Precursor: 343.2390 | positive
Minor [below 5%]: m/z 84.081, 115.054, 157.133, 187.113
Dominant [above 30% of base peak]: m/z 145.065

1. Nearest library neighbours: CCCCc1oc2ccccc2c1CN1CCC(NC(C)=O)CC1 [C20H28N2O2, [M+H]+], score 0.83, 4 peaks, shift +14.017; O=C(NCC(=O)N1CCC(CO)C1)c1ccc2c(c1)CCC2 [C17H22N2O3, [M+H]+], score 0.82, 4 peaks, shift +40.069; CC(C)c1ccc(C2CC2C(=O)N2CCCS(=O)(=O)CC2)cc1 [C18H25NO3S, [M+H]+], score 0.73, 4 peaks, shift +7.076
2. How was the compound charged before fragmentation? [M+H]+
3. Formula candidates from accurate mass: C16H33F3N2S (+0.2 ppm), C11H31FN8OS (-2.4 ppm), C21H30N2O2 (+2.9 ppm), C11H28F2N8O2 (+4.1 ppm); 20 CHNOPSFCl formulas within 10 ppm
4. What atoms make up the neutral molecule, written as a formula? C21H30N2O2
5. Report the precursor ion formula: C21H31N2O2+
6. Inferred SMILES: CCCCc1oc2ccccc2c1CN1CCC(N(C)C(C)=O)CC1
7. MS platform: Bruker timsTOF Pro 2
8. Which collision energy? 40 eV
9. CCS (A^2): 187.5
